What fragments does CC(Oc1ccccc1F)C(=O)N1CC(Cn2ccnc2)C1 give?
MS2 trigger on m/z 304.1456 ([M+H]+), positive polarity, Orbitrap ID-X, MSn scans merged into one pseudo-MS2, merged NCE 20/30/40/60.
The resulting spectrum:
strong (>30%): 107.0602 193.1209 304.1457
medium (5-30%): 53.0385 68.0493 69.0446 69.0572 70.0650 75.0228 80.0494 81.0446 82.0524 91.0541 109.0759 139.0553 192.1131
